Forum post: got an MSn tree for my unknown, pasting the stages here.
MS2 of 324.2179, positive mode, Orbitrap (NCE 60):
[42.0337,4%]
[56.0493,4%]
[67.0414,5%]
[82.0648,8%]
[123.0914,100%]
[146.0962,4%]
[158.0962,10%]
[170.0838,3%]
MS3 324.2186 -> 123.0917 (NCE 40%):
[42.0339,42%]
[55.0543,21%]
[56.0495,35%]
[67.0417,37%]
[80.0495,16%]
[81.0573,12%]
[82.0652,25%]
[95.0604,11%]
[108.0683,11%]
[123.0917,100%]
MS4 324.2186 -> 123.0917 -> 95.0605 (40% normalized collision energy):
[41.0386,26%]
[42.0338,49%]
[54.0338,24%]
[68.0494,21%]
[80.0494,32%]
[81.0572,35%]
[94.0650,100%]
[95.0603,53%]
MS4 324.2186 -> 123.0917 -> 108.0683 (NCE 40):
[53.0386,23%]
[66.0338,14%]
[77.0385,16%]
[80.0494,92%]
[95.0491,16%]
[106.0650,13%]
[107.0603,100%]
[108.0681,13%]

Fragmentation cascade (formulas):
C19H26N5+ -(C12H15N3)-> C7H11N2+ -(C2H4)-> C5H7N2+
C19H26N5+ -(C12H15N3)-> C7H11N2+ -(CH3)-> C6H8N2+
- PRECURSOR_TYPE: [M+H]+
- Which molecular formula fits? C19H25N5
- What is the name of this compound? N-[1-(1,5-dimethyl-1H-pyrazol-3-yl)ethyl]-1-(2,5-dimethylphenyl)-5-methyl-1H-pyrazol-4-amine
- What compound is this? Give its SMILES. c1c(C(C)Nc2cnn(-c3cc(C)ccc3C)c2C)nn(C)c1C
